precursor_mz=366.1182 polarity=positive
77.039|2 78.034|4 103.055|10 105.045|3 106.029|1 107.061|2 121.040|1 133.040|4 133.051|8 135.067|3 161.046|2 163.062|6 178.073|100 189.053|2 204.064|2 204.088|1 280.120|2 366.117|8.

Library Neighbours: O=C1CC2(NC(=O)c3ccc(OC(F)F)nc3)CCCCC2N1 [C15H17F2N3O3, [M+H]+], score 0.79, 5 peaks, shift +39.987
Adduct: [M+H]+
Candidate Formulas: C16H14F3N5O2 (+2.6 ppm), C10H24NO11P (+6.1 ppm), C11H21ClN7O3P (-6.2 ppm), C13H20F5NO3S (+6.9 ppm), C14H22F2N3O2PS (-8.0 ppm); 104 CHNOPSFCl formulas within 10 ppm
Formula: C16H14F3N5O2
Name: 3-methyl-N-{1-[4-(trifluoromethoxy)phenyl]ethyl}-3H-[1,2,3]triazolo[4,5-b]pyridine-6-carboxamide
Smiles: n1nn(C)c2ncc(C(=O)NC(C)c3ccc(OC(F)(F)F)cc3)cc12
Instrument: Bruker timsTOF Pro 2
Collision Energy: 40 eV
Ccs: 189.2
